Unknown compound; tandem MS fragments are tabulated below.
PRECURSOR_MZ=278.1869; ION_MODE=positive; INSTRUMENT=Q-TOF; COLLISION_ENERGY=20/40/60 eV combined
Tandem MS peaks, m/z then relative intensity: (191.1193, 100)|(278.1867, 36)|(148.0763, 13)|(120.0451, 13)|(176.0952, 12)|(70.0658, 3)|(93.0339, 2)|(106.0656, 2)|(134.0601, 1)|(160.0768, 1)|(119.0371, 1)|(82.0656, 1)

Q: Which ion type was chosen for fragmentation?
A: [M+H]+
Q: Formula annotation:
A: C15H23N3O2
Q: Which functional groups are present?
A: amide; phenol; tertiary amine; aniline nitrogen; benzene ring; piperazine
Q: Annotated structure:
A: CN(C)C(=O)CCN1CCN(c2ccccc2O)CC1
